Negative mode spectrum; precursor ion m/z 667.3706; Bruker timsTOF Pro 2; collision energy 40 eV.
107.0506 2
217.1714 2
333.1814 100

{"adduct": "[2M-H]-", "formula": "C18H26N2O4", "fragments": "333.1814 C18H25N2O4-", "smiles": "CCC(C(=O)O)N1CCN(C(=O)C(C)Oc2ccccc2C)CC1"}
